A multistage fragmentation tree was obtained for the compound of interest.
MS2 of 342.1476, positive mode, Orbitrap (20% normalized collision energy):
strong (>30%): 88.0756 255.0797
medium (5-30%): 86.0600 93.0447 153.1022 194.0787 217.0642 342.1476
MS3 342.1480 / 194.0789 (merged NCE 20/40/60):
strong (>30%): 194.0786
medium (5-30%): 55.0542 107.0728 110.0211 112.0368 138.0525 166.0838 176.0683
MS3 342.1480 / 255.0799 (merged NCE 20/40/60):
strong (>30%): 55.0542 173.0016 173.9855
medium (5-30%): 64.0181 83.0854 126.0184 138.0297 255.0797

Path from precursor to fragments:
C15H24N3O4S+, minus C4H9NO gives C11H15N2O3S+
Precursor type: [M+H]+. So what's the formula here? C15H23N3O4S. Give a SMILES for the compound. O=C(NC1CCCCC1)c1cc(S(=O)(=O)N2CCOCC2)c[nH]1.
